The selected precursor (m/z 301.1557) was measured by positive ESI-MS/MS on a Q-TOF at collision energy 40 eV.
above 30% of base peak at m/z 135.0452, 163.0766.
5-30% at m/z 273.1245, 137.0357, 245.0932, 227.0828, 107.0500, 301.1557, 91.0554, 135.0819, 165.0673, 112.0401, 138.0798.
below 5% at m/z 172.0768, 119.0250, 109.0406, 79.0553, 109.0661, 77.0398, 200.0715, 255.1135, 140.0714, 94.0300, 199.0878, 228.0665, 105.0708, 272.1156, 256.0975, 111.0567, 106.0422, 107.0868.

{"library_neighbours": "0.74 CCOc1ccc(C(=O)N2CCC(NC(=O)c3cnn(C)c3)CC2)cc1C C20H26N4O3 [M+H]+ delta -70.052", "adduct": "[M+H]+", "neutral_mass": "300.1474", "formula": "C17H20N2O3", "smiles": "CCOc1cc(C(=O)Nc2ccc(=O)n(CC)c2)ccc1C", "name": "3-ethoxy-N-(1-ethyl-6-oxo-1,6-dihydropyridin-3-yl)-4-methylbenzamide"}
